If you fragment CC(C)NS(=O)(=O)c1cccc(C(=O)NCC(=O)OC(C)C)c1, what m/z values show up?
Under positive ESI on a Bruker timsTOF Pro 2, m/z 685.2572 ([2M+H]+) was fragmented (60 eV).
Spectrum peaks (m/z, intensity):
>30% | 226.0540 [C10H12NO3S+]
5-30% | 105.0345 [C7H5O+]; 168.9961 [C7H5O3S+]; 178.0868 [C10H12NO2+]
<5% | 121.0292; 184.0062 [C7H6NO3S+]
CCS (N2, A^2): 262.4
